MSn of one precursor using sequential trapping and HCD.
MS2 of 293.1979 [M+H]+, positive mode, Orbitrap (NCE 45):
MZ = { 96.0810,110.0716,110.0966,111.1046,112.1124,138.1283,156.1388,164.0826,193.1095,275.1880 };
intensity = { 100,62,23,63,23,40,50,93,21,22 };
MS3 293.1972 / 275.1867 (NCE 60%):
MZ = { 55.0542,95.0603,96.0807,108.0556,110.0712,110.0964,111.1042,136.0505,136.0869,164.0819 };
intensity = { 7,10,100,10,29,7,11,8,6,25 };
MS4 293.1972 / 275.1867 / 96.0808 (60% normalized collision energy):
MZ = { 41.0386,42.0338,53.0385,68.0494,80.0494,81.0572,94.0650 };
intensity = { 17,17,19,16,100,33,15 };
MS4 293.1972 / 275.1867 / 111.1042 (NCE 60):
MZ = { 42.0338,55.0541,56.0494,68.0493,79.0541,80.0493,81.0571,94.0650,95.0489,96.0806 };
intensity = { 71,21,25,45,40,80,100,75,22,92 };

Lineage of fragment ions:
C15H25N4O2+, minus H2O gives C15H23N4O+, minus C9H13N3O gives C6H10N+
C15H25N4O2+, minus H2O gives C15H23N4O+, minus C8H10N3O gives C7H13N+
- So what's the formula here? C15H24N4O2
- Proposed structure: O=C1C(N2CCC(O)C(C)(C)C2)CCN1c1cnn(C)c1
